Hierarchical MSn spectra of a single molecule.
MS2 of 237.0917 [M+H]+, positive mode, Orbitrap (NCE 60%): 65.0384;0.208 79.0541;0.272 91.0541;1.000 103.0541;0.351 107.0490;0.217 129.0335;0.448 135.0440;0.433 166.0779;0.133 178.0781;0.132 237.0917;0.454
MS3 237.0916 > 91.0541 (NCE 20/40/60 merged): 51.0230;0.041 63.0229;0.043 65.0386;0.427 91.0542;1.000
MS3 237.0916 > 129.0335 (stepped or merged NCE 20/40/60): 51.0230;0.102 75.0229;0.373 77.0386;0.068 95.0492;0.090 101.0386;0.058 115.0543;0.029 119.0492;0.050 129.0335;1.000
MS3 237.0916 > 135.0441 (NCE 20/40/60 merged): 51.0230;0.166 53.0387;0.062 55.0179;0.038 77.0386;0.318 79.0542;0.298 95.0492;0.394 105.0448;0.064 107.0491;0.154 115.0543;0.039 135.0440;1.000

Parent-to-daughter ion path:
C16H13O2+ -(C7H8O)-> C9H5O+
Formula	C16H12O2
Smiles	o1c(-c2ccccc2)cc(=O)c2cc(C)ccc12
Name	6-Methylflavone
